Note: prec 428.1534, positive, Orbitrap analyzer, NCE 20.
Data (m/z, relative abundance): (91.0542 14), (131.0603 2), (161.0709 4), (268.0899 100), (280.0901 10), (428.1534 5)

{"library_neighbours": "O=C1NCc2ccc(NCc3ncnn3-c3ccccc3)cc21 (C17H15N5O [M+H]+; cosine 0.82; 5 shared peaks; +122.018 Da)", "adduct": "[M+H]+", "candidate_formulas": "C24H21N5OS (-1.3 ppm), C17H27F2NO7S (-3.5 ppm), C15H20F2N9O2P (+3.7 ppm), C21H28ClFNO3P (-4.2 ppm); 88 CHNOPSFCl formulas within 5 ppm", "formula": "C24H21N5OS", "diagnostic_ions": "91.0542 = benzyl/tropylium", "groups": "nitrile; thioether; benzene ring; pyridine", "smiles": "Cc1[nH]c(=O)c(C#N)c(C)c1CSc1nnc(-c2ccccc2)n1Cc1ccccc1"}
